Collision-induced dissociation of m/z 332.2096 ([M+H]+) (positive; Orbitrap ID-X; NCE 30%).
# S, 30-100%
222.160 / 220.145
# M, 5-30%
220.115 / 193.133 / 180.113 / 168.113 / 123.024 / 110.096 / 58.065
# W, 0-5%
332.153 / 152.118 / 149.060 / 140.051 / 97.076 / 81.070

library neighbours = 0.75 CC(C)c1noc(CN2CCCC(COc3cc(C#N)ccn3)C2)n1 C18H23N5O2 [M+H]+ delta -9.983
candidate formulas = C15H30N3O3P (-0.5 ppm), C14H26FN5O3 (+1.1 ppm), C12H28F3N5S (+1.7 ppm), C17H25N5O2 (+4.5 ppm); 7 CHNOPSFCl formulas within 5 ppm
formula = C17H25N5O2
groups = tertiary amine, piperidine, pyrimidine
smiles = Cc1cnc(OCC2CCCN(Cc3nc(C(C)C)no3)C2)nc1
